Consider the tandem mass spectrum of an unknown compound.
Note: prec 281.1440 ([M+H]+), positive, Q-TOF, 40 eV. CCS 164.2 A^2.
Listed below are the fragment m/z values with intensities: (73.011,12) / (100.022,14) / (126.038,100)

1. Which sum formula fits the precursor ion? C13H21N4OS+
2. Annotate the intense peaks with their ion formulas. 126.038 C6H8NS+, 100.022 C4H6NS+
3. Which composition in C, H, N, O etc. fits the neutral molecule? C13H20N4OS
4. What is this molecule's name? [(3-tert-butyl-1,2,4-oxadiazol-5-yl)methyl][1-(4-methyl-1,3-thiazol-2-yl)ethyl]amine
5. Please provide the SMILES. Cc1csc(C(C)NCc2nc(C(C)(C)C)no2)n1
